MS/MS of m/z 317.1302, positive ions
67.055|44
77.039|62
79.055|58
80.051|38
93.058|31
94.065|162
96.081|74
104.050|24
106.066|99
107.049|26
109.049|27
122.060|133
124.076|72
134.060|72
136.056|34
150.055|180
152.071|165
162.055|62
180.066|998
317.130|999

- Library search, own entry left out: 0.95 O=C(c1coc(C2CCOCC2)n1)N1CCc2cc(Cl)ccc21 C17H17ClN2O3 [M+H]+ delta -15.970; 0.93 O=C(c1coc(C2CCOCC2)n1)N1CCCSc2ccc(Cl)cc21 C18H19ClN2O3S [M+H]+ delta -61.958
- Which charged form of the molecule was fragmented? [M+H]+
- So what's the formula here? C17H17FN2O3
- Fragment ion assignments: 180.066 C9H10NO3+; 152.071 C8H10NO2+; 150.055 C8H8NO2+; 134.060 C8H8NO+; 122.060 C7H8NO+; 106.066 C7H8N+; 96.081 C6H10N+; 94.065 C6H8N+
- Identify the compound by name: 6-fluoro-1-[2-(oxan-4-yl)-1,3-oxazole-4-carbonyl]-2,3-dihydro-1H-indole
- SMILES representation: C1COCCC1c1nc(C(=O)N2CCc3ccc(F)cc32)co1
- MS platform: Bruker timsTOF Pro 2
- Collision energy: 20/40/60 eV combined
- CCS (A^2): 174.8
